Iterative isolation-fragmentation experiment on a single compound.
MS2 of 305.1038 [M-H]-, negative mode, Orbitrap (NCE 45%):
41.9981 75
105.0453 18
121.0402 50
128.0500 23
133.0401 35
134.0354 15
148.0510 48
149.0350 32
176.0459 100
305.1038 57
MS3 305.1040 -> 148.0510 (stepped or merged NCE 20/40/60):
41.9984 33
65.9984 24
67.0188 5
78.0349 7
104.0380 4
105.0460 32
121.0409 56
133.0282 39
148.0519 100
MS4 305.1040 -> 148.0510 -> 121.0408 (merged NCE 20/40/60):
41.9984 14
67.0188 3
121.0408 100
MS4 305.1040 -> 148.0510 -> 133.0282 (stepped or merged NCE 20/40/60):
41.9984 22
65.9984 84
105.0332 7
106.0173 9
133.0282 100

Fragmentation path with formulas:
C17H13N4O2- -(C10H7NO)-> C7H6N3O- -(CHN)-> C6H5N2O-
C17H13N4O2- -(C10H7NO)-> C7H6N3O- -(CH3)-> C6H3N3O-
{"formula": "C17H14N4O2", "smiles": "O=C(c1cncc2ccccc12)N1CCc2c(nc[nH]c2=O)C1"}
